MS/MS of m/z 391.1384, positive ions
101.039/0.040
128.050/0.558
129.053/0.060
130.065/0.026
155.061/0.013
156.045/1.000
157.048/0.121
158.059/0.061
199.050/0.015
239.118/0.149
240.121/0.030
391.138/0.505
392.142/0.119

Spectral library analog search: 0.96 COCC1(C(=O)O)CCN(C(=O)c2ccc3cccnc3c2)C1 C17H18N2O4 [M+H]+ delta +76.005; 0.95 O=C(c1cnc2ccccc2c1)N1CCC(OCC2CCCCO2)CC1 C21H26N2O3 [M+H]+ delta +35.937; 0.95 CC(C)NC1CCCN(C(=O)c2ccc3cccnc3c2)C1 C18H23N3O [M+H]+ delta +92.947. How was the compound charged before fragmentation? [M+H]+. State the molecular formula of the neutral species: C19H17F3N4O2. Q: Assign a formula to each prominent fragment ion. 239.118 C15H15N2O+; 156.045 C10H6NO+; 128.050 C9H6N+. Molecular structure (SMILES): O=C(c1cnc2ccccc2c1)N1CCCCC1c1nnc(CC(F)(F)F)o1. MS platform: Bruker timsTOF Pro 2. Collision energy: 20/40/60 eV combined. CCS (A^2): 193.6.
